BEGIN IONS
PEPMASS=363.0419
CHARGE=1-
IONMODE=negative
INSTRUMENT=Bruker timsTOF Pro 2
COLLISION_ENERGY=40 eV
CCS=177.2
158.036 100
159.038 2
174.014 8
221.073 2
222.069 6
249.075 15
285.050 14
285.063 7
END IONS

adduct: [M+Cl]-
formula: C16H13ClN4O2
groups: amide, benzene ring, pyrazole, aryl chloride
smiles: CC(=O)Nc1ccc(Cl)c(C(=O)Nc2ccc3c[nH]nc3c2)c1
